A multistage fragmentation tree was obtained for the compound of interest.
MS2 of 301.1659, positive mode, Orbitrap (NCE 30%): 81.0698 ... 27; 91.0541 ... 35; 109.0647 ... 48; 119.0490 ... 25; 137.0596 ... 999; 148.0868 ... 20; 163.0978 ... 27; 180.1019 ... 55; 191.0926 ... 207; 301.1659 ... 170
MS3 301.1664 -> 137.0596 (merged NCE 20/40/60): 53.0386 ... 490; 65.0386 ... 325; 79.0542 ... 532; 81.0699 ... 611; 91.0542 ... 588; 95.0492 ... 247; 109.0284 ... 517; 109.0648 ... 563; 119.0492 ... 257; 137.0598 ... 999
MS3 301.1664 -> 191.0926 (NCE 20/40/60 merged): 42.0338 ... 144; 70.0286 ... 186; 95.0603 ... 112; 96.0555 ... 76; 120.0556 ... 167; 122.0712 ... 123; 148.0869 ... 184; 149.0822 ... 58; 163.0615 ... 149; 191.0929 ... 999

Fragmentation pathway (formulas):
C16H21N4O2+ -(C8H12N4)-> C8H9O2+
C16H21N4O2+ -(C7H10O)-> C9H11N4O+
{"adduct": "[M+H]+", "formula": "C16H20N4O2", "smiles": "CC(C)c1ccoc1C(=O)N1CCN(c2cccnn2)CC1"}
